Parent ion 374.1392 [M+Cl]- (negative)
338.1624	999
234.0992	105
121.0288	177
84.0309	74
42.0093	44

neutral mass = 339.1695
formula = C18H21N5O2
precursor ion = C18H21ClN5O2-
smiles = CCOc1cccc(CNc2nn[nH]n2)c1OCc1ccc(C)cc1
instrument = Orbitrap ID-X
collision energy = merged NCE 15/20/60
